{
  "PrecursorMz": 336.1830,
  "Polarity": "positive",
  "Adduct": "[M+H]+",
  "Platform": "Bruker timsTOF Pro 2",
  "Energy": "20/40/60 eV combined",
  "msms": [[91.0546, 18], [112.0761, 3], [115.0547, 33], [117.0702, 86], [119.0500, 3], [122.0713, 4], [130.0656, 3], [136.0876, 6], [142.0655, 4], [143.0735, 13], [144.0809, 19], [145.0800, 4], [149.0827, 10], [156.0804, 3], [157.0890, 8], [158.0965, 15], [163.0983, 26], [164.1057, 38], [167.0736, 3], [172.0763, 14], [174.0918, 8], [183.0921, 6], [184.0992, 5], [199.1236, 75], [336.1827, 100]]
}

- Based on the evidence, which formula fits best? C19H21N5O
- Deduced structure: Cc1ccc(-c2nc(CN3CCn4c(nnc4C4CC4)C3)co2)cc1
